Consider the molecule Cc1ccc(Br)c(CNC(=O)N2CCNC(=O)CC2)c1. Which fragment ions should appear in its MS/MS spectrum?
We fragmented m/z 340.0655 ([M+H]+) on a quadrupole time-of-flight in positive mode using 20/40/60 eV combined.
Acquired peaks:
+, 0-5%:
78.046
++, 5-30%:
104.063 [C8H8+] 99.056 [C4H7N2O+] 73.077 [C3H9N2+] 103.055 [C8H7+] 98.061 [C5H8NO+]
+++, 30-100%:
182.981 [C8H8Br+] 86.061 [C4H8NO+] 115.088 [C5H11N2O+]
